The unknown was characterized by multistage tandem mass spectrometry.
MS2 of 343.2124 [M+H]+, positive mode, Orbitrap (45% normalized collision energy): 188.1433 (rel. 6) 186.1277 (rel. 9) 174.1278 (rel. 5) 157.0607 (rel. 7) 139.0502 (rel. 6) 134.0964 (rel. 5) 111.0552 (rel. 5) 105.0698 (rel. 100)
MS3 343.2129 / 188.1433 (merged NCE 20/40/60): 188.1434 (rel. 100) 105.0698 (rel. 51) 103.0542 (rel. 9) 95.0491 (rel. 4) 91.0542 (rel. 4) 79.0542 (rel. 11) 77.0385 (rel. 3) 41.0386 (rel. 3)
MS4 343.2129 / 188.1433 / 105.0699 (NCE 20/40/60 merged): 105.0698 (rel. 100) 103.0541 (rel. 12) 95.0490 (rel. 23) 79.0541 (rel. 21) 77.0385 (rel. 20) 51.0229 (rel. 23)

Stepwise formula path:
C19H27N4O2+, minus C6H9N3O2 gives C13H18N+, minus C5H9N gives C8H9+
Predicted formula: C19H26N4O2
Inferred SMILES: C1(CNC(=O)C2=NN(C)C(=O)CC2)CCN(CCc2ccccc2)C1
